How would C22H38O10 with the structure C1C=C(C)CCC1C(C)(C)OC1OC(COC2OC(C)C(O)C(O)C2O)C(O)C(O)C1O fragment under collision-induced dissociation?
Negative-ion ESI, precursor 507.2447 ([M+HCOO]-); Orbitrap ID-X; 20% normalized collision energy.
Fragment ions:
461.237 = 100, 315.179 = 27, 44.998 = 23, 507.241 = 6, 161.045 = 5
